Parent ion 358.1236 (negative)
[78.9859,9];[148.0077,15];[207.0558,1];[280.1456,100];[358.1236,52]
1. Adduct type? [M-H]-
2. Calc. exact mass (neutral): 359.1304
3. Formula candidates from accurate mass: C18H21N3O3S (+1.4 ppm), C13H21F4N3O2S (+5.1 ppm), C17H24Cl2FN3 (-6.3 ppm); 80 CHNOPSFCl formulas within 10 ppm
4. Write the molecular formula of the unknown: C18H21N3O3S
5. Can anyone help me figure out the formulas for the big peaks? 280.1456 C17H18N3O-, 148.0077 C4H6NO3S-, 78.9859 CH3O2S-
6. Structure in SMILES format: CCn1c2ccccc2c2cc(NC(=O)CN(C)S(C)(=O)=O)ccc21
7. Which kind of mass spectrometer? Bruker timsTOF Pro 2
8. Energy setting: 20 eV
9. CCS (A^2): 192.4
